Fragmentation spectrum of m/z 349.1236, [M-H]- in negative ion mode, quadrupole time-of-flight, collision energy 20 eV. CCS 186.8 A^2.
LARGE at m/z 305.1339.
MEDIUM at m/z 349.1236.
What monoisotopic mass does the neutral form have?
350.1300
What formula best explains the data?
C17H22N2O4S
Annotated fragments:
305.1339 C16H21N2O2S-
Can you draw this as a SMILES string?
C1=CCCC2(C1)CCCN(c1ccc(S(N)(=O)=O)cc1C(=O)O)C2
What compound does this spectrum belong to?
2-{2-azaspiro[5.5]undec-8-en-2-yl}-5-sulfamoylbenzoic acid
